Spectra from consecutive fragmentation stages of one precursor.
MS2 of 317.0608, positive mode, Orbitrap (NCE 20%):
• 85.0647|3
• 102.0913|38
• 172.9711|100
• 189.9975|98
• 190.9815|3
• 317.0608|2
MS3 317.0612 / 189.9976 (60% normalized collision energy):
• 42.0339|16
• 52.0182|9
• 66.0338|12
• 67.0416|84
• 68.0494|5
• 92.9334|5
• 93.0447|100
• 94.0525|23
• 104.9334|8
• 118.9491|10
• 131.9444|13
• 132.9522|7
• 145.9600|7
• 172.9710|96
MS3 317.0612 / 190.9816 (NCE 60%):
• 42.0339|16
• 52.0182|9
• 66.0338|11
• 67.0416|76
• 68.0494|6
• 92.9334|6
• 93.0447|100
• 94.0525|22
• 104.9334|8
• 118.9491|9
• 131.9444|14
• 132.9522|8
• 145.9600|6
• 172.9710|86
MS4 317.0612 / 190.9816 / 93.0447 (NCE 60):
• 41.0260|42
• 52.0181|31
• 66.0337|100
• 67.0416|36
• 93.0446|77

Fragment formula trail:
C11H18BrN4O2+, minus C6H9NO2 gives C5H9BrN3+
- What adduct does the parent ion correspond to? [M+H]+
- Determine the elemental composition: C11H17BrN4O2
- Inferred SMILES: Cn1cc(Br)c(CNC(=O)NC2CCCOC2)n1
